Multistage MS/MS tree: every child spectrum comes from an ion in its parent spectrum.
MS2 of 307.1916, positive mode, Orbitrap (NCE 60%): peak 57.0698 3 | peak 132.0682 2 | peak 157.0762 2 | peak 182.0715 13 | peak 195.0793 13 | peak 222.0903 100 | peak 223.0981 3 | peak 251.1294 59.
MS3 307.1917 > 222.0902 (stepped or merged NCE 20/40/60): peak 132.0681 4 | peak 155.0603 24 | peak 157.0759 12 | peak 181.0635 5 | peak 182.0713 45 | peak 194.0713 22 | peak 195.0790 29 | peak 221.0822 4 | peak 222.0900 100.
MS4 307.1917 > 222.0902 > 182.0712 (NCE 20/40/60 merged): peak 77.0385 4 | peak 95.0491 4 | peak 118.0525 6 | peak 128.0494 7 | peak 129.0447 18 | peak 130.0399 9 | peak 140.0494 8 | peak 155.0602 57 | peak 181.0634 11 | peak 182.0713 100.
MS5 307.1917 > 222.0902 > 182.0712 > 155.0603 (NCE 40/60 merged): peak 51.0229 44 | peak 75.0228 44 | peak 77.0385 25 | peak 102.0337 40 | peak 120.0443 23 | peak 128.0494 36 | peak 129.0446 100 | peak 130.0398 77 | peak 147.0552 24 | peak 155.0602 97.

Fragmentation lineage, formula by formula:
C19H23N4+ -(C6H13)-> C13H10N4+ -(C2H2N)-> C11H8N3+ -(CHN)-> C10H7N2+
1. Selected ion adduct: [M+H]+
2. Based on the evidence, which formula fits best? C19H22N4
3. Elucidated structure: c12nc3ccccc3n1c(NC(C)CC)cc(CCC)c2C#N
